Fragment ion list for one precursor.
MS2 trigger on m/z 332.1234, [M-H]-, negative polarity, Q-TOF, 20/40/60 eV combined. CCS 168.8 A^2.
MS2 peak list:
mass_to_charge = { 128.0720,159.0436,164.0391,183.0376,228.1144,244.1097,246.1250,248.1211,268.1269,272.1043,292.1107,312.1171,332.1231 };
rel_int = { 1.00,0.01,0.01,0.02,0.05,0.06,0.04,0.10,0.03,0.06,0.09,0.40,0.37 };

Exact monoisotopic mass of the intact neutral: 333.1300
m/z 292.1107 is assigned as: C14H15FN3O3-
MolecularFormula: C14H18F3N3O3
Which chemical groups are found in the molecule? carboxylic acid, amide, piperidine, imidazole, trifluoromethyl
Candidate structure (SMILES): Cn1ccnc1C(CC(=O)N1CCCCC1C(=O)O)C(F)(F)F
